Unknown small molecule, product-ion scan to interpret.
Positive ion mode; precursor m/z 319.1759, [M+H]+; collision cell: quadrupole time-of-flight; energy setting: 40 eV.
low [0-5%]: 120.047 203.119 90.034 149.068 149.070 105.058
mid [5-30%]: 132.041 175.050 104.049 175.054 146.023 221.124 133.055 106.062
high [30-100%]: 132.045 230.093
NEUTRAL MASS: 318.1692
PRECURSOR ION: C16H23N4O3+
FRAGMENTS: 230.093 C12H12N3O2+, 132.045 C8H6NO+, 104.049 C7H6N+
FORMULA: C16H22N4O3
RDBE: 8
GROUPS: amide, alcohol, aniline nitrogen, benzene ring
SMILES: OCC(CC)NC(=O)c1ccc(NCc2nnc(CC)o2)cc1
NAME: 4-{[(5-ethyl-1,3,4-oxadiazol-2-yl)methyl]amino}-N-(1-hydroxybutan-2-yl)benzamide
